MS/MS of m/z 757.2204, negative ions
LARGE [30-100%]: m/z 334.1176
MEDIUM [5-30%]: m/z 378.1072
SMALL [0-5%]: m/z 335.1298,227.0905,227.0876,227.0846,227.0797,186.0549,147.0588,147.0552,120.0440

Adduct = [2M-H]-
Formula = C18H16F3N3O3
Precursor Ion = C36H31F6N6O6-
Smiles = O=C(O)c1ccc(C(=O)N2CCN(c3ccc(C(F)(F)F)cc3)CC2)cn1
Name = 5-{4-[4-(trifluoromethyl)phenyl]piperazine-1-carbonyl}pyridine-2-carboxylic acid
Instrument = Bruker timsTOF Pro 2
Collision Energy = 60 eV
Ccs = 273.6
